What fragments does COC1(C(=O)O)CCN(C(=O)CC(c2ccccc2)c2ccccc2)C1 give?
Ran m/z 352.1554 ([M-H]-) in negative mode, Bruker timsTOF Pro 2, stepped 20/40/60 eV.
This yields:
m/z 144.0664, 39; 179.0863, 6; 207.0818, 4; 224.1087, 25; 276.1412, 3; 308.1666, 36; 352.1565, 100
CCS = 190.0
